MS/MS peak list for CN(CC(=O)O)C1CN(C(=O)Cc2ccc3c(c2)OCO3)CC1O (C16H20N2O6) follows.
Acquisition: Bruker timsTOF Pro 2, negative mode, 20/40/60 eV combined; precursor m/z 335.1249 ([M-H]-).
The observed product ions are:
105.0329 2
106.0423 2 "C7H6O-"
107.0531 3
127.0882 13 "C6H11N2O-"
132.0205 2 "C8H4O2-"
135.0453 2 "C8H7O2-"
161.0234 6 "C9H5O3-"
173.0932 76 "C7H13N2O3-"
220.0600 8
335.1262 100 "C16H19N2O6-"
CCS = 186.0
